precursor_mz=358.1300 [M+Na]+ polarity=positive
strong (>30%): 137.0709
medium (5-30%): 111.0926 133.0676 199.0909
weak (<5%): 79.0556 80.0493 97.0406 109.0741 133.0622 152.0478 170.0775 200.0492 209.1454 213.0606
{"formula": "C17H22ClN3O2", "fragments": "137.0709 C7H9N2O+, 111.0926 C6H11N2+", "rdbe": "8", "smiles": "CCC(CNC(=O)c1c(C)nn(C)c1C)Oc1ccccc1Cl", "instrument": "Bruker timsTOF Pro 2", "collision_energy": "60 eV", "ccs": "186.5"}
